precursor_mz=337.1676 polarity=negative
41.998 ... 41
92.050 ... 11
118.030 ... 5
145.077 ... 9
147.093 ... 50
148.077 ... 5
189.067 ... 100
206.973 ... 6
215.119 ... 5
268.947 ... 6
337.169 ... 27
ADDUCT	[M-H]-
NEUTRAL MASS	338.1743
FORMULA	C19H22N4O2
PRECURSOR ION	C19H21N4O2-
FRAGMENTS	189.067 C10H9N2O2-, 147.093 C9H11N2-, 145.077 C9H9N2-, 92.050 C6H6N-, 41.998 CNO-
GROUPS	amide; urea; benzene ring; pyridine; pyrrolidine
SMILES	CCNC(=O)c1ccc(NC(=O)N2CCCC2c2cccnc2)cc1
INSTRUMENT	Orbitrap ID-X
COLLISION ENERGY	NCE 30
